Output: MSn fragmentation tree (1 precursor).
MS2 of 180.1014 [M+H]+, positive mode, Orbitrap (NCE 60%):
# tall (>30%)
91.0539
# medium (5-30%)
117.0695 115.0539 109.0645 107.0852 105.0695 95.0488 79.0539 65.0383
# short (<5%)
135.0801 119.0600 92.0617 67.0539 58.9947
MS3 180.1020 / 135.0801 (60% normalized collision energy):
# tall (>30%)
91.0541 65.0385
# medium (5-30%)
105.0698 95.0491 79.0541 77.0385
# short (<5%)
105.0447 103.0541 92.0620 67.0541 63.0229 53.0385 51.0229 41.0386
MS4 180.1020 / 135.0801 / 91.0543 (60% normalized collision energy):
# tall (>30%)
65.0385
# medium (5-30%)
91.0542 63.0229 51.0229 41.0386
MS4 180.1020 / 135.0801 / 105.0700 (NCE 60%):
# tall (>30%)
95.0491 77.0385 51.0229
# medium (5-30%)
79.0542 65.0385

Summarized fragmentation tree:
C10H14NO2+, minus CH3NO gives C9H11O+, minus C2H4O gives C7H7+
C10H14NO2+, minus CH3NO gives C9H11O+, minus CH2O gives C8H9+
{"formula": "C10H13NO2", "smiles": "Cc1cc(C)cc(C(N)C(=O)O)c1"}
